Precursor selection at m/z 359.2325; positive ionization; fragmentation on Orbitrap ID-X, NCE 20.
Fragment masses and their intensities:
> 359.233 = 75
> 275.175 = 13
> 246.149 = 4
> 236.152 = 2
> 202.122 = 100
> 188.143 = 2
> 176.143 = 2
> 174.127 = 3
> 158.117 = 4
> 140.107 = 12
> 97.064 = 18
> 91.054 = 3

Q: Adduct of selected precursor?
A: [M+H]+
Q: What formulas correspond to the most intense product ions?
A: 275.175 C16H23N2O2+, 202.122 C13H16NO+, 97.064 C6H9O+
Q: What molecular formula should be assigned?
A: C21H30N2O3
Q: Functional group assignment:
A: urea, benzene ring, piperidine, morpholine
Q: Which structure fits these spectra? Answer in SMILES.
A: O=C(N1CCC(Cc2ccccc2)CC1)N1CCOC2(CCCOC2)C1
